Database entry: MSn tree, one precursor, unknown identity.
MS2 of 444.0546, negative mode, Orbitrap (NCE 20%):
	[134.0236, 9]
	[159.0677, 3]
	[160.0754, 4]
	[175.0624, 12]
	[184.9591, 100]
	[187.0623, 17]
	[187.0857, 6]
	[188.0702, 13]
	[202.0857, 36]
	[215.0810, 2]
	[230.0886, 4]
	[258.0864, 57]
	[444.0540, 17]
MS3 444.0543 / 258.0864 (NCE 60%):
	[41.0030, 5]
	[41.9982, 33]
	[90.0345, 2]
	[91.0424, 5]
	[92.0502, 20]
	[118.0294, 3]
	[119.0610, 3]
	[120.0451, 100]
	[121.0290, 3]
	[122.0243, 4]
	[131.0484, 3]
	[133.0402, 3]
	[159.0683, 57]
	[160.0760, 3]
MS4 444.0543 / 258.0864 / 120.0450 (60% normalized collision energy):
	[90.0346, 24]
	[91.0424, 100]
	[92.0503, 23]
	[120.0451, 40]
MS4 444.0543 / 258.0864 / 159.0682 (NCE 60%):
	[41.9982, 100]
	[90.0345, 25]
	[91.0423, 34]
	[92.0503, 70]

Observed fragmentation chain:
C20H19BrN3O4-, minus C7H7BrO gives C13H12N3O3-, minus C6H6N2O2 gives C7H6NO-
C20H19BrN3O4-, minus C7H7BrO gives C13H12N3O3-, minus C3H3N2O2 gives C10H9NO-
{"adduct": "[M-H]-", "formula": "C20H20BrN3O4", "smiles": "Cc1cc(Br)ccc1OCC(=O)NNC(=O)c1ccc(NC(=O)C2CC2)cc1"}
